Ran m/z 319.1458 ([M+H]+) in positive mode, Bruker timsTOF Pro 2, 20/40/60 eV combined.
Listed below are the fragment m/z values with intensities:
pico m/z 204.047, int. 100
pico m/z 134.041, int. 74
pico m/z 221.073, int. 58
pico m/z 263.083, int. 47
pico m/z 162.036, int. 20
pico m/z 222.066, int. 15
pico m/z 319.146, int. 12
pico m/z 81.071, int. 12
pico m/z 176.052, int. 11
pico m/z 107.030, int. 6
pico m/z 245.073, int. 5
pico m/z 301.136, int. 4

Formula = C17H19FN2O3
Smiles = Cc1oc(-c2ccccc2F)nc1C(=O)NC1COC(C)(C)C1
